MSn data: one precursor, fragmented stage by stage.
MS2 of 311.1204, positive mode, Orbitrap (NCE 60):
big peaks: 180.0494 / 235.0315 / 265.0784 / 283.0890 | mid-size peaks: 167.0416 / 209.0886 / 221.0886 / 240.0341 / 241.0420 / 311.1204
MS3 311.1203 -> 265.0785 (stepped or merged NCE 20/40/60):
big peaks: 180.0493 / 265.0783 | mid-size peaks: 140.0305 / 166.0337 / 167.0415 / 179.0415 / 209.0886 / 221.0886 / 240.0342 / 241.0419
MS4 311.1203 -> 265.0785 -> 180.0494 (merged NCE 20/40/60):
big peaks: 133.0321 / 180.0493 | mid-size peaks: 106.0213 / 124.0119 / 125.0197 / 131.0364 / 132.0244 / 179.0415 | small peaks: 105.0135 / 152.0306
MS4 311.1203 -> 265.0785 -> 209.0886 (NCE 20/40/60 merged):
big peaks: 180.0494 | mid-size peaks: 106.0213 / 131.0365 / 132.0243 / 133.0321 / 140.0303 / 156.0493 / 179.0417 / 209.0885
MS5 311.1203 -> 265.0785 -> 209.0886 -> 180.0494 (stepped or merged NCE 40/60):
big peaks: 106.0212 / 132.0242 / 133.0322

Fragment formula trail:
C15H17F2N2O3+ -(C2H6O)-> C13H11F2N2O2+ -(C2O2)-> C11H11F2N2+ -(C2H5)-> C9H6F2N2+
Precursor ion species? [M+H]+
Chemical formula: C15H16F2N2O3
Connectivity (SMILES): C(=O)(O)c1cn(CC)c2c(F)c(NCCC)c(F)cc2c1=O
